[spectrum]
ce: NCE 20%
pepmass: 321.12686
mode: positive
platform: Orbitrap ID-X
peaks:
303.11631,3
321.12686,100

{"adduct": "[M+H]+", "candidate_formulas": "C14H14F2N6O (-0.4 ppm), C12H23ClF2O5 (-2.0 ppm), C13H21FN2O4S (-3.2 ppm), C13H18F6O2 (-4.7 ppm); 29 CHNOPSFCl formulas within 5 ppm", "formula": "C14H14F2N6O", "smiles": "Cn1ncc2c(NCCO)nc(Nc3ccc(F)c(F)c3)nc21"}
